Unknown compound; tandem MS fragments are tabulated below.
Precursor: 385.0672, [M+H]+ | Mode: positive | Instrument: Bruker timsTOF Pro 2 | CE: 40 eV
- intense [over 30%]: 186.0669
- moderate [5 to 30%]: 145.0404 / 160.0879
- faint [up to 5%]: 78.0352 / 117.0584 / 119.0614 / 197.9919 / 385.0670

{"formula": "C18H17BrN4O", "smiles": "Cc1cc(Br)cc(C)c1NC(=O)c1cnn(-c2ccccn2)c1C"}
